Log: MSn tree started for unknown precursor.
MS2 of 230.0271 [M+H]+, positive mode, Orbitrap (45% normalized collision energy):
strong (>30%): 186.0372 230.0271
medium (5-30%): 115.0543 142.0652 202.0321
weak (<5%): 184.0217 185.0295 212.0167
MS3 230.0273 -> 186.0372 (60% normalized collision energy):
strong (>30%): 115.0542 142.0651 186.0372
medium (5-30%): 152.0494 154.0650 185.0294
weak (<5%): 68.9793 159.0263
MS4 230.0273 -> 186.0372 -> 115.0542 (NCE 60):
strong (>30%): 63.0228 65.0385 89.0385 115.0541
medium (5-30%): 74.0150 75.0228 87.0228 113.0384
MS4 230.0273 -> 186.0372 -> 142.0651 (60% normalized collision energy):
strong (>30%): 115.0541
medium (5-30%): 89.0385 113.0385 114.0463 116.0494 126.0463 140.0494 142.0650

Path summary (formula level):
C12H8NO2S+ -(CO2)-> C11H8NS+ -(CS)-> C10H8N+
Which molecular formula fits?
C12H7NO2S
Q: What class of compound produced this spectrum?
Quinolines and derivatives
Assigned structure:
O=C(O)c1cc2cc3ccccc3nc2s1
